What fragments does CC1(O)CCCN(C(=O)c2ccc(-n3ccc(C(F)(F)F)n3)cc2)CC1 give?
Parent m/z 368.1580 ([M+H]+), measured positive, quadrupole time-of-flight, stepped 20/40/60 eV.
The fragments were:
mz,intensity,formula
184.0377,3,
191.0425,16,
211.0485,16,C10H6F3N2+
239.0440,100,C11H6F3N2O+
350.1478,47,C18H19F3N3O+
368.1592,4,C18H21F3N3O2+
CCS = 189.3
